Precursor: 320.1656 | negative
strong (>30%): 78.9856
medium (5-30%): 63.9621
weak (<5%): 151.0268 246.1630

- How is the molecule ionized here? [M-H]-
- What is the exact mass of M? 321.1722
- Best-fit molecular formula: C13H27N3O4S
- Write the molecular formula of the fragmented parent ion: C13H26N3O4S-
- How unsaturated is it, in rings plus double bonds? 2
- 2D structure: CC(C)(C)C(O)CN1CCN(C(=O)CNS(C)(=O)=O)CC1
- What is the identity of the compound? N-{2-[4-(2-hydroxy-3,3-dimethylbutyl)piperazin-1-yl]-2-oxoethyl}methanesulfonamide
- Instrument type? Bruker timsTOF Pro 2
- CE: 40 eV
- Collision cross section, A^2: 183.5
